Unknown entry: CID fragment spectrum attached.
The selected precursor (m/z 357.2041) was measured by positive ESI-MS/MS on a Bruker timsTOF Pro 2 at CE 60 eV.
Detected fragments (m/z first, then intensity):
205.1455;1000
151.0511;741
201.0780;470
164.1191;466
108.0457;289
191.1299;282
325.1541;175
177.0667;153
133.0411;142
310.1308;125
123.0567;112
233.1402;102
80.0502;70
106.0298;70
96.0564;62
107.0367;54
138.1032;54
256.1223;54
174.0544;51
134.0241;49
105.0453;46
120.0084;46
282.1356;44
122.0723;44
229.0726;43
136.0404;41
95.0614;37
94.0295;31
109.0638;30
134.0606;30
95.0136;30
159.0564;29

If [M+H]+ is correct, the neutral compound is 357.2041 - 1.0073 = 356.1968 Da.
Elemental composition C18H24N6O2 (+2.1 ppm, RDBE 10), picked from 48 formulas within 10 ppm.
Product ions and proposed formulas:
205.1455 C11H17N4+, loss of C7H8N2O2
191.1299 C10H15N4+, loss of C8H10N2O2
164.1191 C9H14N3+, loss of C9H11N3O2
151.0511 C7H7N2O2+, loss of C11H18N4
108.0457 C6H6NO+, loss of C12H19N5O
So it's CC1c2nnc(C3CCCC3)n2CCN1C(=O)c1cc(C(N)=O)cn1C, which fits C18H24N6O2.
